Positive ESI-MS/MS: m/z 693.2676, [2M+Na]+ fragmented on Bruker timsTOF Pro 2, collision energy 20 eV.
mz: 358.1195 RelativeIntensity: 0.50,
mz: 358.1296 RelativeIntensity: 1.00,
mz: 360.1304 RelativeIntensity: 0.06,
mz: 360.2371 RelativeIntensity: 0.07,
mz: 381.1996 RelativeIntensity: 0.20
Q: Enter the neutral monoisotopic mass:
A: 335.1382
Q: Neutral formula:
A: C18H17N5O2
Q: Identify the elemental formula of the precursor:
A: C36H34N10NaO4+
